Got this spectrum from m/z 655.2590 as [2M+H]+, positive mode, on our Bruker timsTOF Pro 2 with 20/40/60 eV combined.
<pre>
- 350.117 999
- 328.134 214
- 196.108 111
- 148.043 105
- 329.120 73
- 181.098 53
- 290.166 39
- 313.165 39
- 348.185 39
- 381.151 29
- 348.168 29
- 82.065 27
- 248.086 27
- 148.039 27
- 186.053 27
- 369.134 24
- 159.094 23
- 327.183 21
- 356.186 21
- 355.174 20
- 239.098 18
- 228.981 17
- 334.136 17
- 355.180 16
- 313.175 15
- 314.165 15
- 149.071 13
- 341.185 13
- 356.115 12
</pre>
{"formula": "C14H21N3O4S", "fragments": "181.098 C9H13N2O2+; 148.043 C5H10NO2S+", "name": "N-(2-methoxy-5-methylpyridin-3-yl)-2-(4-methyl-1,1-dioxo-1lambda6-thiomorpholin-3-yl)acetamide", "smiles": "COc1ncc(C)cc1NC(=O)CC1CS(=O)(=O)CCN1C"}
